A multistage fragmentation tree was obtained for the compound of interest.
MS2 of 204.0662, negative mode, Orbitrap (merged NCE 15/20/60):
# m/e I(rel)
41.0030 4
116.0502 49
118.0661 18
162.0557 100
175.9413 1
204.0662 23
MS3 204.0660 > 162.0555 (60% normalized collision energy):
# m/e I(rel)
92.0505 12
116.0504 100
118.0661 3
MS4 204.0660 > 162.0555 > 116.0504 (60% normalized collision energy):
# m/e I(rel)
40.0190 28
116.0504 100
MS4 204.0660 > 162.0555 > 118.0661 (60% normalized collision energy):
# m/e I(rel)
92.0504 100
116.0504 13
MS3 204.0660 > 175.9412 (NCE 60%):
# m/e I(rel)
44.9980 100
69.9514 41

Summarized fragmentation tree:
C11H10NO3- -(C2H2O)-> C9H8NO2- -(CH2O2)-> C8H6N-
C11H10NO3- -(C2H2O)-> C9H8NO2- -(CO2)-> C8H8N-
1. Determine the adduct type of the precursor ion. [M-H]-
2. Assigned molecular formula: C11H11NO3
3. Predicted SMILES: CC(=O)N1c2ccccc2CC1C(=O)O
